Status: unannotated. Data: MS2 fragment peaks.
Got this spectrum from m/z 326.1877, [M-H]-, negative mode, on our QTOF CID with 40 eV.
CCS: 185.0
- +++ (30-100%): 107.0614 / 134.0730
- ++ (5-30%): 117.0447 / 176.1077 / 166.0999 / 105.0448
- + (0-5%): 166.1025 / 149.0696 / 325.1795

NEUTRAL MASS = 327.1947
PRECURSOR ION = C19H24N3O2-
FRAGMENTS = 134.0730 C7H8N3-, 117.0447 C7H5N2-, 107.0614 C6H7N2-
FORMULA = C19H25N3O2
RDBE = 9
GROUPS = amide; methoxy; benzene ring; pyrrolidine; imidazole
SMILES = COC1CC(c2ncc[nH]2)N(C(=O)CCc2cc(C)cc(C)c2)C1
